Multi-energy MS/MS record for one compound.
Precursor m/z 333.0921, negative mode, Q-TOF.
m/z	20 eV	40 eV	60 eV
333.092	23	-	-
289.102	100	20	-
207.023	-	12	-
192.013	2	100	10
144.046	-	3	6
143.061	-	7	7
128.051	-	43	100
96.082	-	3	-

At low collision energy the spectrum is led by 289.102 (C15H17N2O2S-); at high energy, 128.051 (C9H6N-) takes over.
1. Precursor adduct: [M-H]-
2. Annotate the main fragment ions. 289.102 C15H17N2O2S-; 207.023 C9H7N2O2S-; 192.013 C9H6NO2S-; 128.051 C9H6N-
3. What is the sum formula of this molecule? C16H18N2O4S
4. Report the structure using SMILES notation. CCC1(C(=O)O)CCN(S(=O)(=O)c2cccc3ncccc23)C1
5. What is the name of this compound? 3-ethyl-1-(quinoline-5-sulfonyl)pyrrolidine-3-carboxylic acid
